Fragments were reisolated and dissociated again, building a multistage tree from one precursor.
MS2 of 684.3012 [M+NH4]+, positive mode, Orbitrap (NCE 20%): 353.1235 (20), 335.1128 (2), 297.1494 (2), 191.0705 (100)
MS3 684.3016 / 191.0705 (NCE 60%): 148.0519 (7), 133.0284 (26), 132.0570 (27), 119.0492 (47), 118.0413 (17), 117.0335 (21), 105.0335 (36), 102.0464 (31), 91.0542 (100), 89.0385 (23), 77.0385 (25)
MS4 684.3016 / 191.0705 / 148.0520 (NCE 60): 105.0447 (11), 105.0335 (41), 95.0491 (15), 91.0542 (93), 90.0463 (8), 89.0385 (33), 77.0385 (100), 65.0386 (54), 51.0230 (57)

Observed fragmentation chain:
C36H46NO12+, minus C25H35NO9 gives C11H11O3+, minus C2H3O gives C9H8O2+
FORMULA: C36H42O12
CLASS: Diarylheptanoids / Linear diarylheptanoids
SMILES: O(C)c1cc(C=CC(=O)OCC2OC(OC(CCc3ccc(O)cc3)CC(=O)CCc3ccc(O)cc3)C(O)C(O)C2O)ccc1OC
